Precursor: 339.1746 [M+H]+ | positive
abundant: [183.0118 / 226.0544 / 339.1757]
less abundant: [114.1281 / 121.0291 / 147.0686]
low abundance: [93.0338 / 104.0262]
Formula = C17H26N2O3S
Smiles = CCC1CCCCN1CCNC(=O)c1ccc(S(C)(=O)=O)cc1
Instrument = Bruker timsTOF Pro 2
Collision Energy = stepped 20/40/60 eV
Ccs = 187.5
